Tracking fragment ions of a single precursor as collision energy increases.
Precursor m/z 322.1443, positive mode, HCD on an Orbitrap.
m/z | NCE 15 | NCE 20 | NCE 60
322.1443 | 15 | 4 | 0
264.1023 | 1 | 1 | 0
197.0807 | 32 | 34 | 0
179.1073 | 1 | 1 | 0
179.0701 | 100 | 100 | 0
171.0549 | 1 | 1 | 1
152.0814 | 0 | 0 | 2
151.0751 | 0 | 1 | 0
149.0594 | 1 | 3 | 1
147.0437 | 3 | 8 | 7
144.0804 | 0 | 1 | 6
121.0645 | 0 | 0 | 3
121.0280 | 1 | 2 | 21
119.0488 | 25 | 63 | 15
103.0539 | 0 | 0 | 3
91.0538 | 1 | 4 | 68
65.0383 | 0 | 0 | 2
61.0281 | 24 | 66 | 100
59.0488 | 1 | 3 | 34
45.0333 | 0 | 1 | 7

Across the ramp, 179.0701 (C10H11O3+) is the base peak at the low end and 61.0281 (C2H5O2+) at the high end.
State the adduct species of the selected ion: [M+H]+. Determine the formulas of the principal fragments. 179.0701 C10H11O3+; 121.0280 C7H5O2+; 119.0488 C8H7O+; 91.0538 C7H7+; 61.0281 C2H5O2+; 59.0488 C3H7O+. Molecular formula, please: C20H19NO3. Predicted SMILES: COCCOc1ccccc1C(=O)Nc1cccc2ccccc12.
